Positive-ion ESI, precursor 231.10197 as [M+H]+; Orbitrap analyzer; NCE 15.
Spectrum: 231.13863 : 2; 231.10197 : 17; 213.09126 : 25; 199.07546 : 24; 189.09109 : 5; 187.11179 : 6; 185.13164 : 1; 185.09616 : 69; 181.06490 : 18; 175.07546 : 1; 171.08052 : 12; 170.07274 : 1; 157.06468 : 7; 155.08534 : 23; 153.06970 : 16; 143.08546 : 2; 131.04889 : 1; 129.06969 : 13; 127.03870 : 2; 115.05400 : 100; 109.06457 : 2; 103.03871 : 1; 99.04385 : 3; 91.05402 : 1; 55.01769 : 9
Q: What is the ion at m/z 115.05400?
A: C9H7+
Q: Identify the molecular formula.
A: C14H14O3
Q: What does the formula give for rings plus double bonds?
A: 8
Q: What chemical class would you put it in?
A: Kavalactones
Q: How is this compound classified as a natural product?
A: Shikimates and Phenylpropanoids; Styrylpyrones; Kavalactones and derivatives
Q: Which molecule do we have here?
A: Kawain
Q: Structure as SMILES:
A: COC1=CC(=O)OC(C=Cc2ccccc2)C1
Q: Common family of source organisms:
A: Piperaceae
